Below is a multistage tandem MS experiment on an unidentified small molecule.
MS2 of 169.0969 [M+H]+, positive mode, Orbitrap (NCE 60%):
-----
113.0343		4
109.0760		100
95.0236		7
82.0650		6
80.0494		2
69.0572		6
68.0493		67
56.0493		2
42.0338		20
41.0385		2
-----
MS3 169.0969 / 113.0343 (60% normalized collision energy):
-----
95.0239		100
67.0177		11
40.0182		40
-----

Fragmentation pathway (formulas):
C8H13N2O2+, minus C4H8 gives C4H5N2O2+
1. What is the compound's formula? C8H12N2O2
2. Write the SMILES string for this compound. Cc1nn(C)cc1CCC(=O)O
